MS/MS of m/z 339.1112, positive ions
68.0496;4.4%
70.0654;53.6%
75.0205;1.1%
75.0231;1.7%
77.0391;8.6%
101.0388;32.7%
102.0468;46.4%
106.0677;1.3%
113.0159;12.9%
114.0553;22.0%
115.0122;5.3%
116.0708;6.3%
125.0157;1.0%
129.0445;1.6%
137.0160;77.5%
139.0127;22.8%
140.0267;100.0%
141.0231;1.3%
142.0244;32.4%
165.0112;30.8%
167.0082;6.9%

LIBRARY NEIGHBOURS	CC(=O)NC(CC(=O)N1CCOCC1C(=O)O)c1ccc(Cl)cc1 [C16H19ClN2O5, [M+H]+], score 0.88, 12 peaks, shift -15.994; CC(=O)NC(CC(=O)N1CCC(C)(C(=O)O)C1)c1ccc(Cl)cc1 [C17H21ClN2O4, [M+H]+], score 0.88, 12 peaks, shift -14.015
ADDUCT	[M+H]+
NEUTRAL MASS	338.1033
CANDIDATE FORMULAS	C16H19ClN2O4 (+1.7 ppm), C10H21ClF2N2O6 (-5.0 ppm), C9H21F3N4O2S2 (-5.6 ppm); 80 CHNOPSFCl formulas within 10 ppm
FORMULA	C16H19ClN2O4
PRECURSOR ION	C16H20ClN2O4+
FRAGMENTS	140.0267 C7H7ClN+, 137.0160 C8H6Cl+, 70.0654 C4H8N+
SMILES	CC(=O)NC(CC(=O)N1CCCC1C(=O)O)c1ccc(Cl)cc1
INSTRUMENT	Bruker timsTOF Pro 2
COLLISION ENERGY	60 eV
CCS	176.2
